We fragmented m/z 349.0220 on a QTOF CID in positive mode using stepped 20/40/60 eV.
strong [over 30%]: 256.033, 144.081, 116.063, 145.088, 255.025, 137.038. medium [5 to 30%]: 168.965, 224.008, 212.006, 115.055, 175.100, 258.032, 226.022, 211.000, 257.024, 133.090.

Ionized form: [M+H]+
Which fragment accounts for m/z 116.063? C9H8+
Formula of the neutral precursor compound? C12H17BrN2O3S
Ring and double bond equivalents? 5
Detected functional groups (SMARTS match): sulfonamide, benzene ring, morpholine, aryl bromide
Annotated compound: 2-(4-bromophenyl)-N,3-dimethylmorpholine-4-sulfonamide
2D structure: CNS(=O)(=O)N1CCOC(c2ccc(Br)cc2)C1C
